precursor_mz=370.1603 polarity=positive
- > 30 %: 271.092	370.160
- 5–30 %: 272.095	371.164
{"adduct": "[M+H]+", "neutral_mass": "369.1522", "candidate_formulas": "C25H20FNO (+0.4 ppm), C17H24FN3O3S (+2.1 ppm), C11H25FN7O2PS (+4.9 ppm); 75 CHNOPSFCl formulas within 10 ppm", "formula": "C17H24FN3O3S", "precursor_ion": "C17H25FN3O3S+", "fragments": "271.092 C12H16FN2O2S+", "smiles": "CC(C(=O)N1CCCC1)N1CCN(S(=O)(=O)c2cccc(F)c2)CC1", "instrument": "Bruker timsTOF Pro 2", "collision_energy": "20 eV", "ccs": "189.3"}
